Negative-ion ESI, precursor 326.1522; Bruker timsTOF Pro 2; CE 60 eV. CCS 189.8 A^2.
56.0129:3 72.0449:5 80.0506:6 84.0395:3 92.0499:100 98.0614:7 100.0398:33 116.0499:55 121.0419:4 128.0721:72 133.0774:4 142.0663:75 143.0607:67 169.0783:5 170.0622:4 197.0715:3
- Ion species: [M-H]-
- Which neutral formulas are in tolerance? C13H24F3N3OS (+0.8 ppm), C10H23ClFN7O2 (+2.7 ppm), C18H21N3O3 (+3.6 ppm), C12H22N7O2P (+6.8 ppm); 35 CHNOPSFCl formulas within 10 ppm
- Formula: C18H21N3O3
- Which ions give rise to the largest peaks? 169.0783 C11H9N2-, 143.0607 C9H7N2-, 142.0663 C10H8N-, 128.0721 C6H10NO2-, 100.0398 C4H6NO2-, 98.0614 C5H8NO-, 92.0499 C6H6N-, 80.0506 C5H6N-
- Which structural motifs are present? carboxylic acid; amide; benzene ring; pyrazole
- Structure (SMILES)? O=C(O)CN(C(=O)CCc1cnn(-c2ccccc2)c1)C1CCC1
